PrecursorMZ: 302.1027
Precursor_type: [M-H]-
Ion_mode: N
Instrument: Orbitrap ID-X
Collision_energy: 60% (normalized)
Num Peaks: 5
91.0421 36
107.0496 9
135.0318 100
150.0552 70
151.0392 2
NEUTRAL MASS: 303.1107
FORMULA: C16H17NO5
SMILES: COC(=O)c1ccc(NC(=O)C2CC=CCC2C(=O)O)cc1
